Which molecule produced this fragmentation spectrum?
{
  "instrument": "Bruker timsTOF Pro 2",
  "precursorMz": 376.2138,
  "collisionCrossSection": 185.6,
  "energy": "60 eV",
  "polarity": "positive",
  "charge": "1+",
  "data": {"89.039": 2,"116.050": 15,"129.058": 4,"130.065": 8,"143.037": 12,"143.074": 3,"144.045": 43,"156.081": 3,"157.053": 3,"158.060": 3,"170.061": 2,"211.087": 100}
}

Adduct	[M+H]+
Precursor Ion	C22H26N5O+
Fragments	211.087 C13H11N2O+, 144.045 C9H6NO+, 130.065 C9H8N+, 129.058 C9H7N+, 116.050 C8H6N+
Diagnostic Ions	130.065 = indolylmethyl (quinolinium)
Formula	C22H25N5O
Rdbe	13
Groups	amide; nitrile; benzene ring; indole; piperidine; imidazole
Smiles	Cc1cncn1C1CCN(C(=O)c2cn(CCCC#N)c3ccccc23)CC1
